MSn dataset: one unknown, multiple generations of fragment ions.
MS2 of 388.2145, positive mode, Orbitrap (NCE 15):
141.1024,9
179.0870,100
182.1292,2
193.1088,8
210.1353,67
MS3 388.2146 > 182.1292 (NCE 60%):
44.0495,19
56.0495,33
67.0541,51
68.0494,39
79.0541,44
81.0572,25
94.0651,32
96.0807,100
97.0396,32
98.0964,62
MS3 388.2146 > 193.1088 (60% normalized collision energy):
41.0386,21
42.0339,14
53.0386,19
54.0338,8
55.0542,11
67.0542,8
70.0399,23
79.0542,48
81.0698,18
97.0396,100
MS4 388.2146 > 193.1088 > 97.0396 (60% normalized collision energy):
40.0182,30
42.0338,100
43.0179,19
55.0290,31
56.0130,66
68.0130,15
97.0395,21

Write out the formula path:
C20H27FN5O2+ -(C11H14FNO)-> C9H13N4O+ -(C5H8N2)-> C4H5N2O+
Question: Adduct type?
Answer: [M+H]+
Question: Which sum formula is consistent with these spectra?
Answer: C20H26FN5O2
Question: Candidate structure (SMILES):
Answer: CC1(C)CC(NC(=O)N2CCC(Cn3ccnn3)CC2)c2ccc(F)cc2O1
